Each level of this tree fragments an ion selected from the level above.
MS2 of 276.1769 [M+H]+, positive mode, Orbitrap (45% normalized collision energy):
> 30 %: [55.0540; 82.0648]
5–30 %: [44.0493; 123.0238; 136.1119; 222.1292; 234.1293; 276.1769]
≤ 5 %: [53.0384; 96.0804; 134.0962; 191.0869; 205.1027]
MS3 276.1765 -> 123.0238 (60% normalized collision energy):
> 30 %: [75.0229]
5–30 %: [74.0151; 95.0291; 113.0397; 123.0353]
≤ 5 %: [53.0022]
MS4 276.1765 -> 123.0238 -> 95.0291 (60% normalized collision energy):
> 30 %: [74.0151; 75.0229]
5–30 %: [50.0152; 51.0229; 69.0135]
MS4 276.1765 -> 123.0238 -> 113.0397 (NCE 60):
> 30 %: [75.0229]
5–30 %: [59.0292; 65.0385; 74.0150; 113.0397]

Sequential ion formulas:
C17H23FNO+ -(C10H19N)-> C7H4FO+ -(CO)-> C6H4F+
{"formula": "C17H22FNO", "smiles": "O=C(CC1CCN(CC2CC2)CC1)c1ccc(F)cc1"}
